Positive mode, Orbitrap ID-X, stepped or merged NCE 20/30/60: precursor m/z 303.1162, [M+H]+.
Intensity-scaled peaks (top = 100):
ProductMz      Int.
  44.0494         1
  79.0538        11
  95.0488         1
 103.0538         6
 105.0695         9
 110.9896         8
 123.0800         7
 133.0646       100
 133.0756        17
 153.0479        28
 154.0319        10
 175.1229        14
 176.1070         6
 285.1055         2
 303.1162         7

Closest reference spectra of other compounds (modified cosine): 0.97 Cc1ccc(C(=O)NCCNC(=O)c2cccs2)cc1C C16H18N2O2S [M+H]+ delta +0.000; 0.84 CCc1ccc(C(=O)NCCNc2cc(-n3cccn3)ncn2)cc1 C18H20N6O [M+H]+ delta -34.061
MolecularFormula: C16H18N2O2S
Exercise: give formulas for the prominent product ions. 153.0479 C7H9N2S+; 133.0756 C8H9N2+; 133.0646 C9H9O+
Which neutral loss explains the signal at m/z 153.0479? C9H10O2
What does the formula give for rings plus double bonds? 9
Suggested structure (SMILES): CCc1ccc(C(=O)NCCNC(=O)c2cccs2)cc1
